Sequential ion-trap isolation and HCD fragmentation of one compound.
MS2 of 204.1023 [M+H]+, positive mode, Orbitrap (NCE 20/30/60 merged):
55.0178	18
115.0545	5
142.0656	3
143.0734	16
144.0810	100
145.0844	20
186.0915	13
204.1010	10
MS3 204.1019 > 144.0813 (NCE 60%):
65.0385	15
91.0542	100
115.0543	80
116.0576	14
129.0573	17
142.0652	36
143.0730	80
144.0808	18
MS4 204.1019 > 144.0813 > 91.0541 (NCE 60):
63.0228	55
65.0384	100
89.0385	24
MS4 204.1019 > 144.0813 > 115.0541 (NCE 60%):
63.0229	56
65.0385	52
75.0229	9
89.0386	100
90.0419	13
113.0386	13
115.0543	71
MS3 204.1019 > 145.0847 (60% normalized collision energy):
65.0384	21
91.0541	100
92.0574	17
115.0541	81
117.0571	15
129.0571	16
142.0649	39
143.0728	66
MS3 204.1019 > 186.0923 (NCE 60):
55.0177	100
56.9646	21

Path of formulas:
C12H14NO2+ -(C2H4O2)-> C10H10N+ -(C3H3N)-> C7H7+
C12H14NO2+ -(C2H4O2)-> C10H10N+ -(CH3N)-> C9H7+
C12H14NO2+ -(H2O)-> C12H12NO+
{"formula": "C12H13NO2", "smiles": "Cc1ccc2c(CCC(=O)O)c[nH]c2c1"}
